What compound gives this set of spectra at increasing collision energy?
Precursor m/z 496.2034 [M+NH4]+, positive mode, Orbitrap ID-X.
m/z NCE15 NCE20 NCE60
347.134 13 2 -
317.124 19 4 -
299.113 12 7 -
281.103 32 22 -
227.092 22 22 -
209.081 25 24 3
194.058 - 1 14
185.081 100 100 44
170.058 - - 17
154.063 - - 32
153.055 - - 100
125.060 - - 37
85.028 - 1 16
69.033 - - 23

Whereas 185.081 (C9H13O4+) is the most intense fragment under gentle conditions, 153.055 (C8H9O3+) prevails under harsh ones.
fragments: 347.134 C15H23O9+, 317.124 C14H21O8+, 299.113 C14H19O7+, 281.103 C14H17O6+, 227.092 C11H15O5+, 209.081 C11H13O4+, 194.058 C10H10O4+, 185.081 C9H13O4+
formula: C20H30O13
name: Kelampayoside A
smiles: COc1cc(OC2OC(COC3OCC(O)(CO)C3O)C(O)C(O)C2O)cc(OC)c1OC
